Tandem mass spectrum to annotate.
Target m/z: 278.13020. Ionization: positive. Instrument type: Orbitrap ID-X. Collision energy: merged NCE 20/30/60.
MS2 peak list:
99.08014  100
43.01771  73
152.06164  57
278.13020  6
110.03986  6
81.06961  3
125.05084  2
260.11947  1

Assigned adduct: [M+H]+. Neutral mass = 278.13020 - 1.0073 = 277.1229 Da.
The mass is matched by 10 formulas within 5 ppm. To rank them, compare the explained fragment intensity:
C14H16FN3O2 +1.0 ppm, 100%
C12H21FNO3P -5.0 ppm, 100%
C15H20NO2P -0.9 ppm, 98%
C11H17F2N3O3 -3.2 ppm, 76%
C16H20ClNO -1.5 ppm, 73%
Equal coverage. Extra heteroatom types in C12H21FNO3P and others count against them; C14H16FN3O2 stands (+1.0 ppm, RDBE 8).
Breaking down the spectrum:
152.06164 C7H7FN3+, loss of C7H10O2
99.08014 C6H11O+, loss of C8H6FN3O
43.01771 C2H3O+, loss of C12H14FN3O
Bond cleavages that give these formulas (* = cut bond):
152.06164 *Nc1n[nH]c2cc(F)ccc12
99.08014 *C1OC(C)CC1C
The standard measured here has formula C14H16FN3O2 and structure CC1CC(C)C(C(=O)Nc2n[nH]c3cc(F)ccc23)O1.
